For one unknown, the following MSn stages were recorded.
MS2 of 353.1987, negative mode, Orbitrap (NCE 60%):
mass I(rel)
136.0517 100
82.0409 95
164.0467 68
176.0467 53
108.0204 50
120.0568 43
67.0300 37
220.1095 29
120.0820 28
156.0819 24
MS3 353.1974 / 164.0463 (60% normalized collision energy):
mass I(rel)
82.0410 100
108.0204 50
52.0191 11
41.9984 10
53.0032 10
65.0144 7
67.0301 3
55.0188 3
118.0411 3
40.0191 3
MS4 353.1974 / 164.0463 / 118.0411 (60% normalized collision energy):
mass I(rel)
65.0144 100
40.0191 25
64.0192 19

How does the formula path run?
C20H25N4O2-, minus C13H19N gives C7H6N3O2-, minus CH2O2 gives C6H4N3-
Question: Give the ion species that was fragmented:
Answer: [M-H]-
Question: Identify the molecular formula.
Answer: C20H26N4O2
Question: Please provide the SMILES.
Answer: CC(C)(C)n1nccc1NC(=O)C1CC(=O)N(c2cccc(C)c2C)C1
